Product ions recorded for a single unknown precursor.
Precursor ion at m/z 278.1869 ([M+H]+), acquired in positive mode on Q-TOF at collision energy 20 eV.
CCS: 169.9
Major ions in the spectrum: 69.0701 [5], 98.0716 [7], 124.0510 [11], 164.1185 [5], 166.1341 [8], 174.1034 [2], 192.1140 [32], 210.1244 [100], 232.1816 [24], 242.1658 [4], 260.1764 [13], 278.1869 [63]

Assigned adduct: [M+H]+. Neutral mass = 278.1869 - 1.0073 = 277.1796 Da.
Filtering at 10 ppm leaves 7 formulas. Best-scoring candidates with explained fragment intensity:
C8H23N9S -0.3 ppm, 53%
C12H24FN3O3 -2.0 ppm, 6%
C15H23N3O2 +2.2 ppm, 98%
C10H24ClN7 +5.2 ppm, 26%
C8H20FN9O +7.7 ppm, 12%
C8H23N9S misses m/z 232.1816; C15H23N3O2 gets it as C14H22N3+.
Fragment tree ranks C15H23N3O2 first (+2.2 ppm, RDBE 6).
Annotated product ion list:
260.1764 C15H22N3O+, loss of water (H2O)
232.1816 C14H22N3+, loss of CH2O2
210.1244 C10H16N3O2+, loss of C5H8
192.1140 C10H14N3O+, loss of C5H10O
166.1341 C9H16N3+, loss of C6H8O2
164.1185 C9H14N3+, loss of C6H10O2
124.0510 C5H6N3O+, loss of C10H18O
98.0716 C4H8N3+, loss of C11H16O2
69.0701 C5H9+, loss of C10H15N3O2
Fragmentation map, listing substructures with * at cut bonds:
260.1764 *C1(C(=O)Nc2cc(C)n(C(C)C3CC3)n2)CCCC1
210.1244 *n1nc(NC(=O)C2(O)CCCC2)cc1C
192.1140 *C(=O)Nc1cc(C)n(C(C)C2CC2)n1
166.1341 *Nc1cc(C)n(C(C)C2CC2)n1
Output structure C1CCCC1(O)C(=O)Nc1cc(C)n(C(C)C2CC2)n1, formula C15H23N3O2.
